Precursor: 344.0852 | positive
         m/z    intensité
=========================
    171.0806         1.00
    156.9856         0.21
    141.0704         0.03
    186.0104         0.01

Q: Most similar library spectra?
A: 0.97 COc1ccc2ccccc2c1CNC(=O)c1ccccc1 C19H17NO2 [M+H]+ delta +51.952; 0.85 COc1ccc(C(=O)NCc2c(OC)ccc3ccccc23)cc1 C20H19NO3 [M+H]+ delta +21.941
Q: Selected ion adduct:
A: [M+H]+
Q: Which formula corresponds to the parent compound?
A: C19H15ClFNO2
Q: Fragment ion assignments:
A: 171.0806 C12H11O+; 156.9856 C7H3ClFO+
Q: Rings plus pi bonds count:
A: 12
Q: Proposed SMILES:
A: COc1ccc2ccccc2c1CNC(=O)c1ccc(F)cc1Cl
Q: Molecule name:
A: 2-chloro-4-fluoro-N-[(2-methoxynaphthalen-1-yl)methyl]benzamide
Q: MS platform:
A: Bruker timsTOF Pro 2
Q: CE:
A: 20 eV
Q: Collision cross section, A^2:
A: 183.6
